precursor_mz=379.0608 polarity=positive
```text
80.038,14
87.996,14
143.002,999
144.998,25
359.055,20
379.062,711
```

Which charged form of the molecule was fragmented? [M+H]+. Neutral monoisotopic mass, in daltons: 378.0529. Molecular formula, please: C14H14ClF3N4OS. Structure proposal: Cn1cc(Cl)c(C(=O)N2CCC(c3nc(C(F)(F)F)cs3)CC2)n1. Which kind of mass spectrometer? Bruker timsTOF Pro 2. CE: stepped 20/40/60 eV. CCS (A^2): 176.2.
